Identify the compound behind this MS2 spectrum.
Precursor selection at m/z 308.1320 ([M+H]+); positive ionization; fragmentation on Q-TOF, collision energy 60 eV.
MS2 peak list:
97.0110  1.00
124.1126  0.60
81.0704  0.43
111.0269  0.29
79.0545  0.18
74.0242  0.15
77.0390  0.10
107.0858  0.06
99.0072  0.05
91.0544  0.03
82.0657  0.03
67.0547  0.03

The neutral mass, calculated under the [M+H]+ assumption, is 308.1320 - 1.0073 = 307.1247 Da.
Accurate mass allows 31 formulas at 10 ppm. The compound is C16H21NO3S (+1.7 ppm, 7 rings plus double bonds).
Top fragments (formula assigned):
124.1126 C8H14N+, loss of C8H8O3S
111.0269 C6H7S+, loss of C10H15NO3
97.0110 C5H5S+, loss of C11H17NO3
81.0704 C6H9+, loss of C10H13NO3S
79.0545 C6H7+, loss of C10H15NO3S
77.0390 C6H5+, loss of C10H17NO3S
74.0242 C2H4NO2+, loss of C14H18OS
Thus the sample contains 1-[3-(thiophen-3-yl)propanoyl]-octahydro-1H-indole-2-carboxylic acid (C16H21NO3S), drawn as O=C(O)C1CC2CCCCC2N1C(=O)CCc1ccsc1.
